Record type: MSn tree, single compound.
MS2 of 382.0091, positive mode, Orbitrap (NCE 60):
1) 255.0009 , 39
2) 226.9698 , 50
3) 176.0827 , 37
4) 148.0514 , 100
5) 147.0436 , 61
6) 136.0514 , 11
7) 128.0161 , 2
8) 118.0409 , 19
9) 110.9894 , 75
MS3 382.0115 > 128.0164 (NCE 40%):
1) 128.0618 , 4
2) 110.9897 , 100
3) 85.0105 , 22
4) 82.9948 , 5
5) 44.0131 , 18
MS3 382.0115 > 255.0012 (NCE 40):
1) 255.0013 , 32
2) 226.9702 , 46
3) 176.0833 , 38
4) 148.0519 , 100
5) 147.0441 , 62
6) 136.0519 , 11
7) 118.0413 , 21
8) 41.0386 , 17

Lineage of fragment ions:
C16H17BrNO3S+ -(C11H11BrO2)-> C5H6NOS+
C16H17BrNO3S+ -(C5H5NOS)-> C11H12BrO2+
Ionized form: [M+H]+
Best-fit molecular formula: C16H16BrNO3S
What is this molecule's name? N-[1-(8-bromo-3,4-dihydro-2H-1,5-benzodioxepin-7-yl)ethyl]-2-thiophenecarboxamide
SMILES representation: O1CCCOc2cc(C(C)NC(=O)c3cccs3)c(Br)cc21
